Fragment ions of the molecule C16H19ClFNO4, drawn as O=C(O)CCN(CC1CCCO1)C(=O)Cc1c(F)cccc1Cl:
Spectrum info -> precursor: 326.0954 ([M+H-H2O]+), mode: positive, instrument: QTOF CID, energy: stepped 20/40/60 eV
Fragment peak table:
faint [≤ 5 %]: 86.0939,96.0786,132.0702,190.0229
moderate [5–30 %]: 70.0639,91.0528,116.9907,123.0611,143.0038,143.0107,156.1020,326.0931
intense [> 30 %]: 114.0917
